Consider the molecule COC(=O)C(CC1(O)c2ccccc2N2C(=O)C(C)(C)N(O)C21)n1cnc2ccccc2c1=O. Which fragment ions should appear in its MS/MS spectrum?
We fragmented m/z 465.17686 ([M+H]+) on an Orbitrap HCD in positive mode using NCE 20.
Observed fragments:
147.05545; 6 (C8H7N2O+)
213.10265; 11 (C13H13N2O+)
255.11306; 100 (C15H15N2O2+)
283.10814; 19 (C16H15N2O3+)
284.11629; 11
301.11888; 12 (C16H17N2O4+)
341.10342; 14 (C20H13N4O2+)
397.12982; 90 (C23H17N4O3+)
429.15494; 4 (C24H21N4O4+)
430.16388; 5 (C24H22N4O4+)
